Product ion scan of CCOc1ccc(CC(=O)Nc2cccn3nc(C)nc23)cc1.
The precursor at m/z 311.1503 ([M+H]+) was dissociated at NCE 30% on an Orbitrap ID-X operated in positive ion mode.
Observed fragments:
# above 30% of base peak
135.0799 [C9H11O+] / 149.0817 [C7H9N4+]
# 5-30%
107.0486 [C7H7O+] / 293.1399 [C17H17N4O+] / 311.1502 [C17H19N4O2+]
